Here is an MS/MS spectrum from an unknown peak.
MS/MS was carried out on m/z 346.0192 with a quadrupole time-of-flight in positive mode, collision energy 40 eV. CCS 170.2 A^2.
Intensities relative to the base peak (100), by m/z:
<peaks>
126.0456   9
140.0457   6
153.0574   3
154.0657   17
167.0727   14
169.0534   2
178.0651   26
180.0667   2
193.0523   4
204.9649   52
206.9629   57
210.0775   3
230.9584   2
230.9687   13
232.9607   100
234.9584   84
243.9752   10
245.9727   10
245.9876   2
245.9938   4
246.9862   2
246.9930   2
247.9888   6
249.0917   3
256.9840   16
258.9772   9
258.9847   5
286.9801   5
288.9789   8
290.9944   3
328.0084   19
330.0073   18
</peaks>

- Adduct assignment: [M+H]+
- What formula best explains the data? C15H12BrN3O2
- Molecule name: 2-[5-(3-bromonaphthalen-1-yl)-1,2,4-oxadiazol-3-yl]-N-methylacetamide
- Which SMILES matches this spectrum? CNC(=O)Cc1noc(-c2cc(Br)cc3ccccc23)n1
